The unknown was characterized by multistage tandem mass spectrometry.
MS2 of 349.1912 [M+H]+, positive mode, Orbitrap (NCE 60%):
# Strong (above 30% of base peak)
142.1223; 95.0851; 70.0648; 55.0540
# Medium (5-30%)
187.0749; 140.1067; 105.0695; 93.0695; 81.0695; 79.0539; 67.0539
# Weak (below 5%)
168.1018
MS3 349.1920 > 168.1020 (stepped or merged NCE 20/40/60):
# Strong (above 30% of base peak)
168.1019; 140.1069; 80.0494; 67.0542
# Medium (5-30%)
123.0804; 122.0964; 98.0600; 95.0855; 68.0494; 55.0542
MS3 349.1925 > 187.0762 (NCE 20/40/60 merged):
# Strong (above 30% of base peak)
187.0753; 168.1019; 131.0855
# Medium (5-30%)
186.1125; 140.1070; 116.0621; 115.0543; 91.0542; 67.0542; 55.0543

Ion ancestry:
C19H26FN2O3+ -(C10H12FNO)-> C9H14NO2+
{"formula": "C19H25FN2O3", "smiles": "O=C(Nc1cc(F)ccc1OCC1CC1)N1CCC(C2CCOC2)C1"}
